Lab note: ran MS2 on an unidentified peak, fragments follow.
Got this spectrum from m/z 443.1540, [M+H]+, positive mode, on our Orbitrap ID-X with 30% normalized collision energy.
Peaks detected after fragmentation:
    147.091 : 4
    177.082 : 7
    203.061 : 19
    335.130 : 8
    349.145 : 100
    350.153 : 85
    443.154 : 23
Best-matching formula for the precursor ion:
C22H24FN4O3S+
Top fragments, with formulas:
349.145 C20H18FN4O+; 203.061 C11H8FN2O+; 177.082 C10H10FN2+; 147.091 C9H11N2+
Peak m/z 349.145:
C20H18FN4O+
What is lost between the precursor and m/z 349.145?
C2H6O2S
Which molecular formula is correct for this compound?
C22H23FN4O3S
Structure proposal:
CCS(=O)(=O)N1CCCc2cc(NC(=O)c3cc(-c4ccc(F)cc4)nn3C)ccc21
